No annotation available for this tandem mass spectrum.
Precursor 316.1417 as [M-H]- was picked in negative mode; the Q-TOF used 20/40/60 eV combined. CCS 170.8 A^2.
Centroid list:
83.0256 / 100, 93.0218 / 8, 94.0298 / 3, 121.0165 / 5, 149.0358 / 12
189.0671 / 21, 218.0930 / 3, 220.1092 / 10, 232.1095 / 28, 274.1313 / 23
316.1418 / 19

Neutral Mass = 317.1488
Precursor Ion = C15H18N5O3-
Fragments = 274.1313 C13H16N5O2-; 232.1095 C12H14N3O2-; 220.1092 C11H14N3O2-; 189.0671 C10H9N2O2-; 149.0358 C7H5N2O2-; 94.0298 C5H4NO-; 83.0256 C3H3N2O-
Formula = C15H19N5O3
Rdbe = 9
Groups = amide; phenol; tertiary amine; pyridine; pyrrolidine
Name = 5-(3-{methyl[(5-methyl-1,2,4-oxadiazol-3-yl)methyl]amino}pyrrolidine-1-carbonyl)pyridin-2-ol
Smiles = n1c(CN(C)C2CCN(C(=O)c3ccc(O)nc3)C2)noc1C
